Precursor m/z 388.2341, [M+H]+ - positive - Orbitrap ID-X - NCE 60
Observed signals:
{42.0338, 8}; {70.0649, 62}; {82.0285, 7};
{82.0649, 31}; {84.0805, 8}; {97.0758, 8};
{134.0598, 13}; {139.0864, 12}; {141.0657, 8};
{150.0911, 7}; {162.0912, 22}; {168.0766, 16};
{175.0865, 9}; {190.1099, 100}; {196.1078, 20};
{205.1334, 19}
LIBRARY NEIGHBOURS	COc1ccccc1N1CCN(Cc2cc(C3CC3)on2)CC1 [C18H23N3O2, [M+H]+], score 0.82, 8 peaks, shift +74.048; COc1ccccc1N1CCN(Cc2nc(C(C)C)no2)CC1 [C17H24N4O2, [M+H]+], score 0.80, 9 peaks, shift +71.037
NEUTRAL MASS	387.2270
FORMULA	C20H29N5O3
FRAGMENTS	162.0912 C10H12NO+, 82.0649 C5H8N+, 70.0649 C4H8N+
SMILES	COc1ccccc1N1CCN(CCCNc2cc(=O)n(C)c(=O)n2C)CC1
NAME	urapidil
